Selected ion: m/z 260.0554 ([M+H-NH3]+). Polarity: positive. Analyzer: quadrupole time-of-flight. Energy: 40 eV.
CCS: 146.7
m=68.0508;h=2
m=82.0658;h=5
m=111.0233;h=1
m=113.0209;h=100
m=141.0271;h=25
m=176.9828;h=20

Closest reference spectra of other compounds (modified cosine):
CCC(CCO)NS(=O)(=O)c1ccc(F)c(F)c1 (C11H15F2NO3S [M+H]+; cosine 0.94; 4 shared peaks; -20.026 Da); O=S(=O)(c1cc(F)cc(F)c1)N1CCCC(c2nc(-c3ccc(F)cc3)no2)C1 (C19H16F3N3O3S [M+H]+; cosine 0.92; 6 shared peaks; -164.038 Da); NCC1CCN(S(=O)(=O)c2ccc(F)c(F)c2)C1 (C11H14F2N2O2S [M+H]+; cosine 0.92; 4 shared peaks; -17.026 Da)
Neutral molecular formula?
C11H14F2N2O2S
Which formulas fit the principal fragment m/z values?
176.9828 C6H3F2O2S+; 113.0209 C6H3F2+; 82.0658 C5H8N+
Report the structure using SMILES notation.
NC1CCCN(S(=O)(=O)c2ccc(F)c(F)c2)C1
